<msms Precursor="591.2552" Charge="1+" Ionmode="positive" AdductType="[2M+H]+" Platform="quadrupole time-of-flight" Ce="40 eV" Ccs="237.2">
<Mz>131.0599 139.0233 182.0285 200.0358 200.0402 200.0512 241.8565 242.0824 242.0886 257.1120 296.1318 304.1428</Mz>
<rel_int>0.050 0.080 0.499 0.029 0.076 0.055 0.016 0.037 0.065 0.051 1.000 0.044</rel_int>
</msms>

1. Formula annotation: C15H21NO3S
2. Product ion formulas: 296.1318 C15H22NO3S+, 182.0285 C8H8NO2S+
3. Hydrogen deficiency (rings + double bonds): 6
4. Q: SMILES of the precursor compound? C=CC(C)NC(=O)Cc1ccc(S(=O)(=O)C(C)C)cc1
